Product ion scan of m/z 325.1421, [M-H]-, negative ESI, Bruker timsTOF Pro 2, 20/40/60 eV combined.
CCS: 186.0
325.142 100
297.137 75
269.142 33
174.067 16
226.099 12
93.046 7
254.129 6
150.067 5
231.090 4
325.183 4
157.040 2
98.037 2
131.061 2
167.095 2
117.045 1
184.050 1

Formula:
C16H18N6O2
Can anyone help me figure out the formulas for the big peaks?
226.099 C13H12N3O-, 174.067 C9H8N3O-, 150.067 C7H8N3O-
Enter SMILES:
O=c1nc(C2CCCCN2Cc2cc(=O)n3ccccc3n2)[nH][nH]1
